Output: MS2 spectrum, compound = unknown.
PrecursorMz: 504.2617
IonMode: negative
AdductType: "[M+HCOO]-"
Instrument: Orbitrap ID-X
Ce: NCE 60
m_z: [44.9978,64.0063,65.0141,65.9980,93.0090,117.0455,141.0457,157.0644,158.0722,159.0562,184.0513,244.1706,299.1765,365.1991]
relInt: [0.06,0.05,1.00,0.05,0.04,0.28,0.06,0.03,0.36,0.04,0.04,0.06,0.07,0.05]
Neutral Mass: 459.2634
Fragments: 158.0722 C9H8N3-; 117.0455 C7H5N2-; 65.0141 C3HN2-
Formula: C27H33N5O2
Class: Azoles / Pyrazoles
Smiles: Nc1c(C(=O)NCc2ccc(C(=O)NCCCC3CCCCC3)cc2)cnn1-c1ccccc1
